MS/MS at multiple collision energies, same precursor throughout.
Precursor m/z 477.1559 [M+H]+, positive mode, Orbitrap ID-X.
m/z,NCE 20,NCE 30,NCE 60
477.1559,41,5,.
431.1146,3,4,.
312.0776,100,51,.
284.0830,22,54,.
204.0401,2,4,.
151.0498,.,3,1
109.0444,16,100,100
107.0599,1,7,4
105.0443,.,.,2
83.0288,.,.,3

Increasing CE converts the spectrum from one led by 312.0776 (C16H11FN3O3+) to one led by 109.0444 (C7H6F+).
fragments	312.0776 C16H11FN3O3+; 284.0830 C15H11FN3O2+; 109.0444 C7H6F+
formula	C25H21FN4O5
smiles	CCOC(=O)c1ccccc1NC(=O)Cn1c(=O)n(Cc2ccc(F)cc2)c(=O)c2ncccc21
